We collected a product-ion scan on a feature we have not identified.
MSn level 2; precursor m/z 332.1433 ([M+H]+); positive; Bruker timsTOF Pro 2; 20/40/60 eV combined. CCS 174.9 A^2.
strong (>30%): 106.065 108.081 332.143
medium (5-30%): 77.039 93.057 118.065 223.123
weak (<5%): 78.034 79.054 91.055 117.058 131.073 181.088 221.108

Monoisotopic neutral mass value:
331.1354
Peak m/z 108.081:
C7H10N+
What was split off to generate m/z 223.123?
C2H7NO2S
Deduce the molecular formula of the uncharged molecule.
C17H21N3O2S
Moieties:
aniline nitrogen, sulfonamide, benzene ring, pyridine
Inferred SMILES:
CCNS(=O)(=O)c1ccc2c(c1)N(Cc1cccnc1C)CC2
